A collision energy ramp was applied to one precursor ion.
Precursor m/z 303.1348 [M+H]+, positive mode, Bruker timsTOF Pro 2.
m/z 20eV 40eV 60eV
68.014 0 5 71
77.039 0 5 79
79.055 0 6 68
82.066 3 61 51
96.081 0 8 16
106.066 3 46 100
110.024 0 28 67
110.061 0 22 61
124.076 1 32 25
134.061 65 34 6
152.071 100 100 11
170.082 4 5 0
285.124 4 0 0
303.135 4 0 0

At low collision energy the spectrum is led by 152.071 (C8H10NO2+); at high energy, 106.066 (C7H8N+) takes over.
Give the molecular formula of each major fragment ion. 152.071 C8H10NO2+, 134.061 C8H8NO+, 124.076 C7H10NO+, 110.061 C6H8NO+, 110.024 C5H4NO2+, 106.066 C7H8N+, 96.081 C6H10N+, 82.066 C5H8N+
Top-ranked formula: C16H18N2O4
Proposed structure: O=C(O)c1ccc(C)c(NC(=O)c2nc(C(C)C)oc2C)c1
